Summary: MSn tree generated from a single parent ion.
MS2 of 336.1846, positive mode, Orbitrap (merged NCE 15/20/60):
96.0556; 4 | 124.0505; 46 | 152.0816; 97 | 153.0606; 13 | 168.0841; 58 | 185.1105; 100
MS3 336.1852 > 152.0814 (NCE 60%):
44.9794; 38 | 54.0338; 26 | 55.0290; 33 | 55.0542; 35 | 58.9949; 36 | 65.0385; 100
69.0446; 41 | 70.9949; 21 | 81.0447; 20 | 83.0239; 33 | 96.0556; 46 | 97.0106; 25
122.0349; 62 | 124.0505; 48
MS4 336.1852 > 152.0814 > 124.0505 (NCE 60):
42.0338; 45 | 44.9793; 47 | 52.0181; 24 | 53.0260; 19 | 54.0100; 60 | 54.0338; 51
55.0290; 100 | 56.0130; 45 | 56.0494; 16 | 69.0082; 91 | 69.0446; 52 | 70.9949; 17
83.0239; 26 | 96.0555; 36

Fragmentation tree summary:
C16H26N5OS+ -(C9H16N2S)-> C7H10N3O+ -(C2H4)-> C5H6N3O+
adduct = [M+H]+
formula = C16H25N5OS
smiles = CCc1cc(NC(=O)NC(C)c2nc(C(C)(C)C)cs2)n(C)n1
